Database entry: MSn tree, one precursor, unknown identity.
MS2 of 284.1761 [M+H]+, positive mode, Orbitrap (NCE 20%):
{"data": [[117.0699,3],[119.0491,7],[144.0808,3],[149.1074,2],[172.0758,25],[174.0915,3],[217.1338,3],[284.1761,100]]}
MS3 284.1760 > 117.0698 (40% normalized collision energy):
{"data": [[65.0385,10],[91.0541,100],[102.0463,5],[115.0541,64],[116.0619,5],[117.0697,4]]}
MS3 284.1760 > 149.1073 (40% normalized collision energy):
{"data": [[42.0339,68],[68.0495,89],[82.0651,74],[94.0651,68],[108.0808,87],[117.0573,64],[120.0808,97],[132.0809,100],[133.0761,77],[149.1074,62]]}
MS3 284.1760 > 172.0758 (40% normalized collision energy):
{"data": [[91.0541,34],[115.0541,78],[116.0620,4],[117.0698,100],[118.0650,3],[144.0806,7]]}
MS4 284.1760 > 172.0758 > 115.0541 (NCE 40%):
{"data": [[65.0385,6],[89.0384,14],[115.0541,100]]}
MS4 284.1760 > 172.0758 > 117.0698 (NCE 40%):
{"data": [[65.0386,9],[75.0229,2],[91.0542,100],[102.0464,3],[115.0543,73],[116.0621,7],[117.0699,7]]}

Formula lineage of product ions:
C17H22N3O+ -(C8H9NO)-> C9H13N2+
C17H22N3O+ -(C6H12N2)-> C11H10NO+ -(C2H3NO)-> C9H7+
C17H22N3O+ -(C6H12N2)-> C11H10NO+ -(C2HNO)-> C9H9+
Question: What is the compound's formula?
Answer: C17H21N3O
Question: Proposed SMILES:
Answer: n1c(CN2CC3CNCC3C2)coc1-c1ccc(C)cc1
